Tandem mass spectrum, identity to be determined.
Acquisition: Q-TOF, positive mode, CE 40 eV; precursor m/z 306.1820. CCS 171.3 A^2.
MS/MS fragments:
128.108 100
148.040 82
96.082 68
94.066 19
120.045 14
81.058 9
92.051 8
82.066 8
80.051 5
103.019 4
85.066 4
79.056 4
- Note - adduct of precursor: [M+H]+
- Suggest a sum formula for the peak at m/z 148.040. C8H6NO2+
- Which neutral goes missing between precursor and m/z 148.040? C8H18N2O
- MolecularFormula: C16H23N3O3
- SMILES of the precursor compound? COC1CC(CN(C)C(=O)c2cccc(C(N)=O)c2)N(C)C1
- Title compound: N1-{[(2S,4S)-4-methoxy-1-methylpyrrolidin-2-yl]methyl}-N1-methylbenzene-1,3-dicarboxamide
